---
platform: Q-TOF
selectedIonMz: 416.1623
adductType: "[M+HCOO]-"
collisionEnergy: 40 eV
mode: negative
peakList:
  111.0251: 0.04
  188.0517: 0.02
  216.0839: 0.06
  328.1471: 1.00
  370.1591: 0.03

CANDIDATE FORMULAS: C16H26F4NO2P (+1.0 ppm), C20H22FN3O3 (-1.1 ppm), C16H31Cl2NO4 (+2.9 ppm); 71 CHNOPSFCl formulas within 10 ppm
FORMULA: C20H22FN3O3
FRAGMENTS: 328.1471 C18H19FN3O2-; 111.0251 C6H4FO-
SMILES: CC(=O)N1CCCC(C(=O)NCc2ccc(Oc3cccc(F)c3)nc2)C1
NAME: 1-acetyl-N-{[6-(3-fluorophenoxy)pyridin-3-yl]methyl}piperidine-3-carboxamide
